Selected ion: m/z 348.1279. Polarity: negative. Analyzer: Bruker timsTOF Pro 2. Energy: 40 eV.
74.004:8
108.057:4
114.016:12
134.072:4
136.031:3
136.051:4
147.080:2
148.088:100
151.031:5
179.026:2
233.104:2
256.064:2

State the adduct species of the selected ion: [M-H]-
Formulas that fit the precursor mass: C16H17F2N5O2 (+0.4 ppm), C18H21ClFN3O (-1.6 ppm), C22H15N5 (+7.0 ppm); 64 CHNOPSFCl formulas within 10 ppm
Chemical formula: C16H17F2N5O2
Key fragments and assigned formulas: 151.031 C7H4FN2O-; 148.088 C8H10N3-; 136.051 C6H6N3O-; 134.072 C7H8N3-; 114.016 C5H2F2N-; 108.057 C5H6N3-; 74.004 C5N-
Proposed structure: O=C(NCC1CCC(c2nc(C3CC3)n[nH]2)O1)c1ncc(F)cc1F
Exam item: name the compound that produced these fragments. N-{[(2R,5S)-5-(3-cyclopropyl-1H-1,2,4-triazol-5-yl)oxolan-2-yl]methyl}-3,5-difluoropyridine-2-carboxamide
